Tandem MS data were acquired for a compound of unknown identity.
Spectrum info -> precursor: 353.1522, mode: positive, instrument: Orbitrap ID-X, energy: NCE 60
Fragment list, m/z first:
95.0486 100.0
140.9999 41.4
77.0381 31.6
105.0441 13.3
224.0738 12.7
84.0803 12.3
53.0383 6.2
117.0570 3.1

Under [M+H]+, neutral M equals 353.1522 - 1.0073 = 352.1449 Da.
Exam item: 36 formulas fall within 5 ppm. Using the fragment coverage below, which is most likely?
C11H25N6O3PS +0.8 ppm, 100%
C17H24N2O4S -2.1 ppm, 100%
C10H21FN8O3S +2.2 ppm, 100%
C10H24N8O2S2 -4.1 ppm, 93%
C15H23F3N2O2S +4.8 ppm, 100%
Parsimony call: C17H24N2O4S (-2.1 ppm, RDBE 7) beats C11H25N6O3PS, which covers the fragments equally but needs more heteroatom kinds.
Which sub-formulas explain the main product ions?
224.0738 C11H14NO2S+, loss of C6H11NO2
140.9999 C6H5O2S+, loss of C11H20N2O2
105.0441 C6H5N2+, loss of C11H20O4S
95.0486 C6H7O+, loss of C11H18N2O3S
84.0803 C5H10N+, loss of C12H15NO4S; tetrahydropyridinium (piperidine type)
77.0381 C6H5+, loss of C11H20N2O4S; phenyl
53.0383 C4H5+, loss of C13H20N2O4S
Everything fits S(=O)(=O)(c1ccccc1)N1CCCCC1C(=O)NCC1CCCO1, a C17H24N2O4S molecule.
